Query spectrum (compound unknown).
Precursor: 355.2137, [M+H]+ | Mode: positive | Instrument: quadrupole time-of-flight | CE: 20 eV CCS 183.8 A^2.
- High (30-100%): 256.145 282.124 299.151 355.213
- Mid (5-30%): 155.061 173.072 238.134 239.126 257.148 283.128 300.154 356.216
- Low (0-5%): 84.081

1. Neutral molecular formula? C20H26N4O2
2. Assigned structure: CC(C)(C)NC(=O)N1CCC(NC(=O)c2nccc3ccccc23)CC1
3. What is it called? N-[1-(tert-butylcarbamoyl)piperidin-4-yl]isoquinoline-1-carboxamide
